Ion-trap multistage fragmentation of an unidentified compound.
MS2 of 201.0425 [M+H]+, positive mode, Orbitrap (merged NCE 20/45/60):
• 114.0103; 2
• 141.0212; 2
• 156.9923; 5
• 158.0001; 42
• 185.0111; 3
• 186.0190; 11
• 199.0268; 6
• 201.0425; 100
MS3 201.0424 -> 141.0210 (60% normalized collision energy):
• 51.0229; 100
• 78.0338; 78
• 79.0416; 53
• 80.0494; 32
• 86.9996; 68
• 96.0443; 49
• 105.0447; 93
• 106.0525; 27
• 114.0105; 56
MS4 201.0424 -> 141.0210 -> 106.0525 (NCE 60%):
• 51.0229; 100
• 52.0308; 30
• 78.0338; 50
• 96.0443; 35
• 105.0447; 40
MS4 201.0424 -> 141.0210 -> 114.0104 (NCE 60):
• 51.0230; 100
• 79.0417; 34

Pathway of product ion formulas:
C8H10ClN2O2+ -(C2H4O2)-> C6H6ClN2+ -(Cl)-> C6H6N2+
C8H10ClN2O2+ -(C2H4O2)-> C6H6ClN2+ -(CHN)-> C5H5ClN+
formula: C8H9ClN2O2
smiles: CN(C)c1ncc(C(=O)O)cc1Cl
